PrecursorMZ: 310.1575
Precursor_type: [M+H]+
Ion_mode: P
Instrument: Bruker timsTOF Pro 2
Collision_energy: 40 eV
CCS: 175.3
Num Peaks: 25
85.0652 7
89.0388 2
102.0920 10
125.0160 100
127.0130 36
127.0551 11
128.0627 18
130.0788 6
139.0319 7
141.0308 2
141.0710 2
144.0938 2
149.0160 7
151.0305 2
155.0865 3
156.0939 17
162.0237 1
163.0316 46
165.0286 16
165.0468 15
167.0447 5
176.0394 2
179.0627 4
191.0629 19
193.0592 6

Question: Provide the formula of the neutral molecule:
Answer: C17H24ClNO2
Question: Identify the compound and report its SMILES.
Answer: CC(C)CC(=O)NCC1(c2ccc(Cl)cc2)CCOCC1
Question: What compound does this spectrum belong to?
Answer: N-{[4-(4-chlorophenyl)oxan-4-yl]methyl}-3-methylbutanamide
